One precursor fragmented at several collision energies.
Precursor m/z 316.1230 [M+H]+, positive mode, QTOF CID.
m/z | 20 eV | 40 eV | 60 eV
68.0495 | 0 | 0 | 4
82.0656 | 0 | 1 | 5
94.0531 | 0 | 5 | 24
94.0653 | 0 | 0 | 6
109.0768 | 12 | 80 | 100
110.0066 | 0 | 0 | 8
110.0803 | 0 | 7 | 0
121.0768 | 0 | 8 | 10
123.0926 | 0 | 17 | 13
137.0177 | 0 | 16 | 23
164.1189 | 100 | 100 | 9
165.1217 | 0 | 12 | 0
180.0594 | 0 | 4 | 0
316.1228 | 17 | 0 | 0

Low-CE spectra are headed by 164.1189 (C9H14N3+); high-CE spectra are headed by 109.0768 (C6H9N2+).
Formula	C15H17N5OS
Smiles	CC(c1nc(-c2cccs2)no1)N1CCc2c(ncn2C)C1
